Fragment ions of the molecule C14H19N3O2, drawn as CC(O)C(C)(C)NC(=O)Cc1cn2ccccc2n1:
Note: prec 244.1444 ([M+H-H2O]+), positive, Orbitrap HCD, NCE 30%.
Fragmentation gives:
strong (>30%): 158.0713 [C9H8N3+]
medium (5-30%): 69.0696 [C5H9+] 87.0802 [C5H11O+] 131.0603 [C8H7N2+] 159.0552 [C9H7N2O+] 244.1453 [C14H18N3O+]
weak (<5%): 86.0962 [C5H12N+] 176.0821 [C9H10N3O+]
